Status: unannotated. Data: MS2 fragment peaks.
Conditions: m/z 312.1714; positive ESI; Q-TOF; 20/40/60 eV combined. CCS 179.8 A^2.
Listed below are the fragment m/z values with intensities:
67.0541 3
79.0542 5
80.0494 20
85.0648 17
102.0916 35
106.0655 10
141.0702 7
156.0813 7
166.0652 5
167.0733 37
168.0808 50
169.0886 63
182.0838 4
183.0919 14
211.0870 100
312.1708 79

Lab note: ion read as [M+H]+, so M = 312.1714 - 1.0073 = 311.1641 Da.
Of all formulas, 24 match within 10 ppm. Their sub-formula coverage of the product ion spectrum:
C9H23FN7O2P +2.0 ppm, 70%
C18H21N3O2 +2.4 ppm, 100%
C8H19F2N9O2 +3.7 ppm, 70%
C10H25N5O4S +4.5 ppm, 91%
C11H18FN9O +7.4 ppm, 100%
Fragment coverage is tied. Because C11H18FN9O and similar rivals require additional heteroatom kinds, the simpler C18H21N3O2 is chosen (+2.4 ppm; RDBE 10).
Fragment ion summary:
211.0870 C13H11N2O+, loss of C5H11NO
183.0919 C12H11N2+, loss of C6H11NO2
169.0886 C12H11N+, loss of C6H11N2O2
168.0808 C12H10N+, loss of C6H12N2O2
167.0733 C12H9N+, loss of C6H13N2O2
106.0655 C7H8N+, loss of C11H14N2O2
102.0916 C5H12NO+, loss of C13H10N2O
85.0648 C5H9O+, loss of C13H13N3O
80.0494 C5H6N+, loss of C13H16N2O2
With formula C18H21N3O2, the structure that explains the spectrum is O=C(NCC1CCCO1)NC(c1ccccc1)c1ccncc1.
The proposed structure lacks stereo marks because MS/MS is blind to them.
